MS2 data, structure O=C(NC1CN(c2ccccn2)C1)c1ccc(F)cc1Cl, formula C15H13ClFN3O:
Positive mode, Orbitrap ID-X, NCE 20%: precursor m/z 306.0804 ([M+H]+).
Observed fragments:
107.0600/40 133.0756/187 151.0862/29 156.9848/32 306.0800/999
